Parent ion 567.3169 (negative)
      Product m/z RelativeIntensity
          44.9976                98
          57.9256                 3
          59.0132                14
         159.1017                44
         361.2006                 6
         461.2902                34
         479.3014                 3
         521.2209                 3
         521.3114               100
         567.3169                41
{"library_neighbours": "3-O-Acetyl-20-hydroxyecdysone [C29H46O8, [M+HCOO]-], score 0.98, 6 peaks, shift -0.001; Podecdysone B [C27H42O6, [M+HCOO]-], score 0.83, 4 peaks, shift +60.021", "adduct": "[M+HCOO]-", "neutral_mass": "522.3193", "candidate_formulas": "C21H41F3N10S (-0.3 ppm), C29H46O8 (-1.1 ppm), C25H43ClN8O2 (-2.0 ppm); 69 CHNOPSFCl formulas within 5 ppm", "formula": "C29H46O8", "neutral_losses": "CH2O2 (formic acid from the adduct) to 521.3114", "diagnostic_ions": "59.0132 = acetate or sugar cross-ring ion", "class": "Steroids and steroid derivatives", "np_class": "Terpenoids / Steroids / Ecdysteroids", "name": "2-O-Acetyl-20-hydroxyecdysone", "smiles": "O=C1C=C2C(CCC3(C)C(C(C)(O)C(O)CCC(C)(C)O)CCC23O)C2(C)CC(OC(C)=O)C(O)CC12", "main_family": "Asteraceae", "instrument": "Orbitrap ID-X", "collision_energy": "NCE 20"}
